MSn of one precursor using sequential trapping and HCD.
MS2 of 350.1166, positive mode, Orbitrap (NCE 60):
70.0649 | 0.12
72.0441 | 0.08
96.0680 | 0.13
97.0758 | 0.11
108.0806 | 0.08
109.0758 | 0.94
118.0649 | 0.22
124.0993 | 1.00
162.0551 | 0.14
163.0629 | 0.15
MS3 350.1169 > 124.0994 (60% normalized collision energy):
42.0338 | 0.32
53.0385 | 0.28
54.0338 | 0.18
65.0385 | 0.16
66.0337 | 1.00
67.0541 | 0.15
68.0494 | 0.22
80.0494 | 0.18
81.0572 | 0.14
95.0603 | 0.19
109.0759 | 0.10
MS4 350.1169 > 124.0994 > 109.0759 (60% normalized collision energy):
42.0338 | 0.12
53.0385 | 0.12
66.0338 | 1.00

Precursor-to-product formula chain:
C16H20N3O4S+ -(C9H8NO4S)-> C7H12N2+ -(CH3)-> C6H9N2+
Q: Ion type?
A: [M+H]+
Q: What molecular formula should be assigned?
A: C16H19N3O4S
Q: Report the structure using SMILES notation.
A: CCn1nc(C)c(S(=O)(=O)N2CCc3cc(C(=O)O)ccc32)c1C
